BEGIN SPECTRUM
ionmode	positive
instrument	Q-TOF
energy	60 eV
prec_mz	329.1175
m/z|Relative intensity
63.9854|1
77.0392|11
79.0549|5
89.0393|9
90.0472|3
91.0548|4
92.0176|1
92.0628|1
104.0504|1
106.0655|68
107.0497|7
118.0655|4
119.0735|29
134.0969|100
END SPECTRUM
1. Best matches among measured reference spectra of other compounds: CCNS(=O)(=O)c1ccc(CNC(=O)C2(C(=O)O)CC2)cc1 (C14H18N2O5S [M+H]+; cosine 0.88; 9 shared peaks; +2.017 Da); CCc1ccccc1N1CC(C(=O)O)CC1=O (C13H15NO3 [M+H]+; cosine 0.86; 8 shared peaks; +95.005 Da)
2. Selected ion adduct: [M+H]+
3. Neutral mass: 328.1093
4. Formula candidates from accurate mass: C7H17F5N6OS (-0.8 ppm), C19H17FO4 (-2.6 ppm), C14H20N2O5S (+2.8 ppm), C10H22FN4O3PS (-9.8 ppm); 66 CHNOPSFCl formulas within 10 ppm
5. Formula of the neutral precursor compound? C14H20N2O5S
6. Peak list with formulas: 118.0655 C8H8N+, 106.0655 C7H8N+, 91.0548 C7H7+, 90.0472 C7H6+, 89.0393 C7H5+, 79.0549 C6H7+, 77.0392 C6H5+
7. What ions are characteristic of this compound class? 91.0548 = benzyl/tropylium; 77.0392 = phenyl
8. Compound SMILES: CCNS(=O)(=O)c1ccc(CNC(=O)C(C)(C)C(=O)O)cc1
